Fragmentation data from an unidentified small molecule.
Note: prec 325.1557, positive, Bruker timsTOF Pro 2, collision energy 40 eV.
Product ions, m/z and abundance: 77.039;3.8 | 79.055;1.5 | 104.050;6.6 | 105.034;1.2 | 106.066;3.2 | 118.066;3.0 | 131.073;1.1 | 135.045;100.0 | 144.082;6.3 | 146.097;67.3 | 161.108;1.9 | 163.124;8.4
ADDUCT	[M+H]+
NEUTRAL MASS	324.1474
PRECURSOR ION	C19H21N2O3+
FRAGMENTS	163.124 C10H15N2+, 146.097 C10H12N+, 144.082 C10H10N+, 135.045 C8H7O2+, 104.050 C7H6N+
DIAGNOSTIC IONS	135.045 = methylenedioxybenzyl or methoxybenzoyl; 77.039 = phenyl
FORMULA	C19H20N2O3
RDBE	11
GROUPS	amide, aniline nitrogen, benzene ring, pyrrolidine
SMILES	O=C(Cc1ccc2c(c1)OCO2)NC1CCN(c2ccccc2)C1
